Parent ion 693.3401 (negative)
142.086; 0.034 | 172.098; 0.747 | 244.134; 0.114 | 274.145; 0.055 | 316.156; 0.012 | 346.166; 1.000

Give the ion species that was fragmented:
[2M-H]-
Molecular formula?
C19H25NO5
Give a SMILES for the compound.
O=C(O)CCN(C(=O)CC1OCCc2ccccc21)C1CCOCC1
MS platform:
Bruker timsTOF Pro 2
CE:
40 eV
Collision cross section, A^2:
259.8
